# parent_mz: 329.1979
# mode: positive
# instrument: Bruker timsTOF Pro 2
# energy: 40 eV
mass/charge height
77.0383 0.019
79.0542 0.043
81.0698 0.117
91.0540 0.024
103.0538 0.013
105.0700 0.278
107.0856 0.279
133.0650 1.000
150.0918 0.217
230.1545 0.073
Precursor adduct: [M+H]+
What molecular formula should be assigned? C18H24N4O2
Structure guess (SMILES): C1(NC(=O)c2cccc(C)c2C)CCCCC1n1cc(CO)nn1
